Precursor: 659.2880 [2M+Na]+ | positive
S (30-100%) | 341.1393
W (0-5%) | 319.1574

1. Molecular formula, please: C16H19FN4O2
2. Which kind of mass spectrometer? Bruker timsTOF Pro 2
3. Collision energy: 20 eV
4. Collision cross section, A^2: 251.5
